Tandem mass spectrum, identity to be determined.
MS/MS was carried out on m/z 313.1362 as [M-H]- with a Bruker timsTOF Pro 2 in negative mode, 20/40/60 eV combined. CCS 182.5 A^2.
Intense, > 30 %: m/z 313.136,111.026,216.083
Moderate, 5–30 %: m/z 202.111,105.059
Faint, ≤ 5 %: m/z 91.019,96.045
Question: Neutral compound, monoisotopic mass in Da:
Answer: 314.1431
Question: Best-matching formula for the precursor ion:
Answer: C18H18FN2O2-
Question: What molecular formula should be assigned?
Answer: C18H19FN2O2
Question: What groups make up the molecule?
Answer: amide; secondary amine; benzene ring; pyrrolidine; aryl fluoride
Question: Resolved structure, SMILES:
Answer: O=C(Nc1cccc(COc2cccc(F)c2)c1)C1CCNC1
